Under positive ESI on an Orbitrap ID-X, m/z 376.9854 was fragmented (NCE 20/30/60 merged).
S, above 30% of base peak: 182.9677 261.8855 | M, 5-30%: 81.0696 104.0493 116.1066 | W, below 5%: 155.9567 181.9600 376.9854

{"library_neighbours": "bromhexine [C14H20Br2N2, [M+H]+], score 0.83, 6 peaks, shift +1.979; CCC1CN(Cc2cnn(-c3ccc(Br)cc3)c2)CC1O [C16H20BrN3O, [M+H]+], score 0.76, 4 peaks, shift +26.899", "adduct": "[M+H]+", "neutral_mass": "375.9786", "formula": "C13H18Br2N2O", "smiles": "N(Cc1cc(Br)cc(Br)c1N)C1CCC(O)CC1"}
